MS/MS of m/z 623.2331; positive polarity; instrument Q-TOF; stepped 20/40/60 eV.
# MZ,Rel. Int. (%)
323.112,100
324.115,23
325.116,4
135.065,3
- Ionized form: [2M+Na]+
- Which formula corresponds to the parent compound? C15H16N4O3
- Product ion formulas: 323.112 C15H16N4NaO3+
